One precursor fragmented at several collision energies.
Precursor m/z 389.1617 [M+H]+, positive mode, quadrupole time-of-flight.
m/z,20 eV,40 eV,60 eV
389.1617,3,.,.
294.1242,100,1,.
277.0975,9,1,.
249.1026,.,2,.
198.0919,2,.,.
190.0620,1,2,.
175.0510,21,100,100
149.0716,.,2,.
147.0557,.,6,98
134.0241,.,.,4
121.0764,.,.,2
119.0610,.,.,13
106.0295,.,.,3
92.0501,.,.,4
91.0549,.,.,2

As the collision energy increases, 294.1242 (C17H16N3O2+) gives way to 175.0510 (C9H7N2O2+) as the dominant ion.
{"fragments": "294.1242 C17H16N3O2+; 175.0510 C9H7N2O2+; 147.0557 C8H7N2O+; 119.0610 C7H7N2+", "formula": "C22H20N4O3", "smiles": "Cn1cc(C(=O)NCc2ccc(Cn3ccccc3=O)cc2)c(-c2ccoc2)n1", "name": "3-(furan-3-yl)-1-methyl-N-({4-[(2-oxo-1,2-dihydropyridin-1-yl)methyl]phenyl}methyl)-1H-pyrazole-4-carboxamide"}
